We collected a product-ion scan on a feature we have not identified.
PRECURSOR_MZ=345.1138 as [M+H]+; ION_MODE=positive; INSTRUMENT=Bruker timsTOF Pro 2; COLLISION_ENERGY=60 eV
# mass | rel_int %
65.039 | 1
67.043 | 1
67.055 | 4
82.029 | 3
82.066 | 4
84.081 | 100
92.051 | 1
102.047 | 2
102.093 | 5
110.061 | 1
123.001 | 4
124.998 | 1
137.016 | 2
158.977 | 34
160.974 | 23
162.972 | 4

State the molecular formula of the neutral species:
C16H22Cl2N2O2
Annotation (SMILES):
CC(C)(CNC(=O)N1CCCC(O)C1)c1ccc(Cl)c(Cl)c1
